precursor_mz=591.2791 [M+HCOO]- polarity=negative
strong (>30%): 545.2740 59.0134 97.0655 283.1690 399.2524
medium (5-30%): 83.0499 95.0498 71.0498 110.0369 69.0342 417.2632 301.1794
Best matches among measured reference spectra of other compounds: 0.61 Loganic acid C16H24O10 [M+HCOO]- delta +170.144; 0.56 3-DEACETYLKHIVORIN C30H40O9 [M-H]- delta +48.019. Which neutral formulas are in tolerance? C35H38N4S (-1.5 ppm), C24H49ClFN2O4PS (-2.6 ppm), C25H33F3N10O (+3.3 ppm), C30H42O9 (-3.6 ppm), C27H42F3N2O4P (-4.6 ppm); 142 CHNOPSFCl formulas within 5 ppm. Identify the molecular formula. C30H42O9. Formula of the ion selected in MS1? C31H43O11-. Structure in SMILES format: CC(=O)OC1CC(OC(C)=O)C2(C)C(CC(O)C3(C)C2CCC2(C)C(C4=CC(=O)OC4O)CC4OC423)C1(C)C. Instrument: Orbitrap ID-X. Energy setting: NCE 15/20/60 merged.
